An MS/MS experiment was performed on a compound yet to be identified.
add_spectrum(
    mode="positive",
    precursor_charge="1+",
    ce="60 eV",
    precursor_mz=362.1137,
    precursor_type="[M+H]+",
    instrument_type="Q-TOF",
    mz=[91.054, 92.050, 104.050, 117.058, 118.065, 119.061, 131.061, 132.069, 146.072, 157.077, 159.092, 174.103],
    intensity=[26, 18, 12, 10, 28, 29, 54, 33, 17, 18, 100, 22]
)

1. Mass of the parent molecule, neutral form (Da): 361.1060
2. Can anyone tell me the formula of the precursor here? C18H18F2N3OS+
3. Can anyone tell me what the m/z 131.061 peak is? C8H7N2+
4. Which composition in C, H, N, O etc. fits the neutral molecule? C18H17F2N3OS
5. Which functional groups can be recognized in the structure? amide; thioether; benzene ring; imidazole; aryl fluoride
6. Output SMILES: CCn1c(CNC(=O)CSc2cc(F)ccc2F)nc2ccccc21
